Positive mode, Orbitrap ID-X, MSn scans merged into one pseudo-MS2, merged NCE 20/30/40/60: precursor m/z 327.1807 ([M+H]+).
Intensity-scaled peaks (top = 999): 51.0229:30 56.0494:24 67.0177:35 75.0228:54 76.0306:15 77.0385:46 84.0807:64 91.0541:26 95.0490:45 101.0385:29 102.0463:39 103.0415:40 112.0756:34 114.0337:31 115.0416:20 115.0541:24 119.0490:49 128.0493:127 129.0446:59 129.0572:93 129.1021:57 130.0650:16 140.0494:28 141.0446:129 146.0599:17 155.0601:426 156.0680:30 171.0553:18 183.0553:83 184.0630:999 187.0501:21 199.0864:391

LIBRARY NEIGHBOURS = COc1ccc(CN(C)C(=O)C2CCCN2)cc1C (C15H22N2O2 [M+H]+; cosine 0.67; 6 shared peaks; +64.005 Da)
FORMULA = C18H22N4O2
RDBE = 10
SMILES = CCc1cc(NC(=O)N2CCCC(C(N)=O)C2)c2ccccc2n1
NAME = N1-(2-ethylquinolin-4-yl)piperidine-1,3-dicarboxamide
